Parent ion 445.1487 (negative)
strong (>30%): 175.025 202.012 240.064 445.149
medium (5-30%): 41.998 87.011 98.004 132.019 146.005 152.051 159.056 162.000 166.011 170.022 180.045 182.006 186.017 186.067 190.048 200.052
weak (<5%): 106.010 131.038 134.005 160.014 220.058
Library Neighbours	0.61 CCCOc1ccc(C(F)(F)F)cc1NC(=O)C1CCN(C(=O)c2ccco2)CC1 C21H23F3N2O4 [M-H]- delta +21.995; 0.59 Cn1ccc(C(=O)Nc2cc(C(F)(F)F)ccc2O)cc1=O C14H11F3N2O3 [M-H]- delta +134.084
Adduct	[M-H]-
Formula	C22H21F3N4O3
Fragments	240.064 C12H9F3NO-; 202.012 C8H3F3NO2-; 186.067 C10H8N3O-; 186.017 C8H3F3NO-; 182.006 C8H2F2NO2-; 166.011 C8H2F2NO-; 132.019 C6H3F3-; 41.998 CNO-
Smiles	COc1ccc(C(F)(F)F)cc1NC(=O)C1CCCN(c2ccc(-c3ccco3)nn2)C1
Instrument	Orbitrap ID-X, MSn scans merged into one pseudo-MS2
Collision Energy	NCE 20/40/45/60 merged
